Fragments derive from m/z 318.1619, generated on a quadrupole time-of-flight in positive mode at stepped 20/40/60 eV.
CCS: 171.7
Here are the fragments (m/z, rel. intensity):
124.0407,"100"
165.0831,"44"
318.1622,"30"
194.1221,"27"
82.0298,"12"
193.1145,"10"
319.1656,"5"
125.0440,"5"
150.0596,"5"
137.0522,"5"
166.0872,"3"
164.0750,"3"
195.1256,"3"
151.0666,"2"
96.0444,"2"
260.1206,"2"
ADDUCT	[M+H]+
FORMULA	C17H20FN3O2
SMILES	CCCN1CCN(C(=O)c2nc(C)oc2C)c2cc(F)ccc21
